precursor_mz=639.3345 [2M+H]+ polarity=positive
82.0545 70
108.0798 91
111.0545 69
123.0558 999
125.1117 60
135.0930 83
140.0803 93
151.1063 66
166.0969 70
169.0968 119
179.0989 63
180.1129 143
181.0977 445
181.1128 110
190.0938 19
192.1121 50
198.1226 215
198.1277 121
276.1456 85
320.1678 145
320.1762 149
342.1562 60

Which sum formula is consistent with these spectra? C15H21N5O3. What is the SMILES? CCn1cc(OC2COCC2NC(=O)c2n[nH]c(C)c2C)cn1. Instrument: Bruker timsTOF Pro 2. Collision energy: 60 eV. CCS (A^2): 243.3.
